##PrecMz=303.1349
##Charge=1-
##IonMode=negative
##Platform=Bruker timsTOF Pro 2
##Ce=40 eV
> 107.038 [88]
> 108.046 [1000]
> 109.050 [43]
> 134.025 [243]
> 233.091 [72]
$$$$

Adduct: [M-H]-
Formula: C16H20N2O4
Precursor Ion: C16H19N2O4-
Fragments: 134.025 C7H4NO2-, 108.046 C6H6NO-, 107.038 C6H5NO-
Smiles: O=C1CC(C(=O)Nc2ccccc2OC2CCOC2)CCN1
